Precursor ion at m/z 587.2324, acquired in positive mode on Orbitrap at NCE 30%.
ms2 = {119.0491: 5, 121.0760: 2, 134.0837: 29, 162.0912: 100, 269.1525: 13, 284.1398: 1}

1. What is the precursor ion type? [M+H]+
2. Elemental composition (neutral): C32H34N4O5S
3. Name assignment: Orexin 2 Receptor Agonist
4. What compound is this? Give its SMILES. COc1ccc(-c2cccc(C(=O)N(C)C)c2)cc1S(=O)(=O)Nc1cccc(NCCNC(=O)c2cccc(C)c2)c1
